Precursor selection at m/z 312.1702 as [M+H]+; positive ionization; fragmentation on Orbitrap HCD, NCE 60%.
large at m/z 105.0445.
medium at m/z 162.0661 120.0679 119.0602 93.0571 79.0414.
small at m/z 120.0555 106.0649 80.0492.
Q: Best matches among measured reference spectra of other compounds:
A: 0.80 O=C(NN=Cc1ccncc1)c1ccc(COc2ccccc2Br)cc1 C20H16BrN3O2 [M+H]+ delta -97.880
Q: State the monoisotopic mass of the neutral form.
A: 311.1634
Q: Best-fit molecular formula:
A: C18H21N3O2
Q: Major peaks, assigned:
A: 162.0661 C8H8N3O+, 105.0445 C6H5N2+, 79.0414 C5H5N+
Q: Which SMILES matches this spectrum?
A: CC(C)(C)c1ccccc1OCC(=O)NN=Cc1ccncc1
